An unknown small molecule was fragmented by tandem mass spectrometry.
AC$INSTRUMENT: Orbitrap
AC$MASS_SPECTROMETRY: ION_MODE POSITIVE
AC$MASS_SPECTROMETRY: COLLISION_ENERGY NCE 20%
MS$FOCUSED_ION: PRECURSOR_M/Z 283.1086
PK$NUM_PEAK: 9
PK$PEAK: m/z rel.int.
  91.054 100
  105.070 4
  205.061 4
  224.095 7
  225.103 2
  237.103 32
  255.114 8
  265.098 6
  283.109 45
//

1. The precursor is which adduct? [M+H]+
2. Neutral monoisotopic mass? 282.1004
3. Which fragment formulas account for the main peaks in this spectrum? 265.098 C16H13N2O2+, 255.114 C15H15N2O2+, 237.103 C15H13N2O+, 224.095 C14H12N2O+, 205.061 C10H9N2O3+, 91.054 C7H7+
4. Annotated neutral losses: H2O (water) to 265.098; CO (carbon monoxide) to 255.114; CH2O2 (formic acid (or H2O + CO)) to 237.103; C6H6 (benzene) to 205.061
5. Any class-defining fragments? 91.054 = benzyl/tropylium
6. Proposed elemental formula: C16H14N2O3
7. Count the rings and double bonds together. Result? 11
8. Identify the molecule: bendazac
9. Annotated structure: O=C(O)COc1nn(Cc2ccccc2)c2ccccc12
